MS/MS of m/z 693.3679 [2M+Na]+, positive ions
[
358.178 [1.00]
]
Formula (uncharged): C22H25NO2
Determine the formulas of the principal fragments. 358.178 C22H25NNaO2+
RDBE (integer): 11
Instrument: Bruker timsTOF Pro 2
Which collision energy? 20/40/60 eV combined
Collision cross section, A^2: 272.8
